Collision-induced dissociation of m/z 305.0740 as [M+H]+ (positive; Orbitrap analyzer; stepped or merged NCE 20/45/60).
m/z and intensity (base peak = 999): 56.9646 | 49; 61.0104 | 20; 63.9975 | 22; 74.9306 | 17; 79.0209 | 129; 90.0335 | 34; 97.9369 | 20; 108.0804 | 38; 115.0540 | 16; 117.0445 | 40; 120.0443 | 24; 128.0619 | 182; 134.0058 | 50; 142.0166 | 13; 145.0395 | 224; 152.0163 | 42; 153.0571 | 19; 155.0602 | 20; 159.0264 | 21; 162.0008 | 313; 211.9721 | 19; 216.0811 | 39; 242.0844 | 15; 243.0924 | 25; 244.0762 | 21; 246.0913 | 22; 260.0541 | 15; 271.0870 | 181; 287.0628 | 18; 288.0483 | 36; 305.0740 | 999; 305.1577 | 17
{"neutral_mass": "304.0670", "formula": "C18H12N2OS", "smiles": "O=c1c2ccccc2nc(S)n1-c1cccc2ccccc12"}
